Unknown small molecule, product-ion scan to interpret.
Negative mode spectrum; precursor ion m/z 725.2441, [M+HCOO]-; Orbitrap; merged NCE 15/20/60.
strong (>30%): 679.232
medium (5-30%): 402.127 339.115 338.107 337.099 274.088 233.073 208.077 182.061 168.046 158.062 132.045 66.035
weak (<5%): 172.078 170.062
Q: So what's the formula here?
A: C44H32N4O4
Q: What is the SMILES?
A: Oc1cccc(-c2c3nc(c(-c4cccc(O)c4)c4ccc([nH]4)c(-c4cccc(O)c4)c4nc(c(-c5cccc(O)c5)c5ccc2[nH]5)CC4)C=C3)c1
Q: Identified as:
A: Temoporfin
